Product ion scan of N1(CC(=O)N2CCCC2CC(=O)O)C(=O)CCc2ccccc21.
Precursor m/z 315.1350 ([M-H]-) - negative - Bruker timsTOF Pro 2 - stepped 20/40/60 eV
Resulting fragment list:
MZ = [128.0722,130.0667,144.0445,146.0573,146.0611,158.0623,160.0765,186.0554,271.1454,315.1346]
RelativeIntensity = [13,18,4,3,5,7,26,12,100,31]
annotation = ["C6H10NO2-","C9H8N-","C9H6NO-","","C9H8NO-","C10H8NO-","C10H10NO-","C11H8NO2-","C16H19N2O2-","C17H19N2O4-"]
